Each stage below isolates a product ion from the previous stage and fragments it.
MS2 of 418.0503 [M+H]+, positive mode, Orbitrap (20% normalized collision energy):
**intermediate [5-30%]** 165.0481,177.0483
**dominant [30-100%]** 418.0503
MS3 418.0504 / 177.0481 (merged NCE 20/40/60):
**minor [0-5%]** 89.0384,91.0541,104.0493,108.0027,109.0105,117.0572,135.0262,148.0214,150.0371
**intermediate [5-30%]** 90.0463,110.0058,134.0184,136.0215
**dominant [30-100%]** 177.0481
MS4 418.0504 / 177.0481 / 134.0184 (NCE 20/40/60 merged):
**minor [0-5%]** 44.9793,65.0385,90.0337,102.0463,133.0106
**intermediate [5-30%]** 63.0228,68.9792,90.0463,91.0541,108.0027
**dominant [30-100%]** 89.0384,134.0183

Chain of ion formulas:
C16H15F3N3O3S2+, minus C7H6F3NO3S gives C9H9N2S+, minus CH3N2 gives C8H6S+
Anyone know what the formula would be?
C16H14F3N3O3S2
Enter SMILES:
Cn1nc(-c2cccs2)cc1CNS(=O)(=O)c1ccc(OC(F)(F)F)cc1
